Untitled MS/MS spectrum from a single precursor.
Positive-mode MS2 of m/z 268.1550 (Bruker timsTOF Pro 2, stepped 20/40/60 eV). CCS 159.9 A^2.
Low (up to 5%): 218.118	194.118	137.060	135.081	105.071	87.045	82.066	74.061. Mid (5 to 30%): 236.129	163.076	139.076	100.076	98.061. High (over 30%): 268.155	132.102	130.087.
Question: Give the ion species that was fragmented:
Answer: [M+H]+
Question: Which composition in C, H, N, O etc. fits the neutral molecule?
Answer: C14H21NO4
Question: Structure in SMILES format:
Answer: COCC(O)CN1CCOc2cc(OC)ccc2C1
